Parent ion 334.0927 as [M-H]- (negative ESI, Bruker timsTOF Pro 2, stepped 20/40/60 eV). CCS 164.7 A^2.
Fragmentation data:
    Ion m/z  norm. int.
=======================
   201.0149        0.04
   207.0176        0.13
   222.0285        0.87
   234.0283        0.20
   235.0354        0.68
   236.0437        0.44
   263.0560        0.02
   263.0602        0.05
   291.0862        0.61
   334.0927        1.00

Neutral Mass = 335.0994
Neutral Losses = CHNO (isocyanic acid) to 291.0862
Formula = C15H12F3N5O
Rdbe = 11
Smiles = N#Cc1cnc2c(F)c(F)c(F)cc2c1N1CCNC(C(N)=O)C1
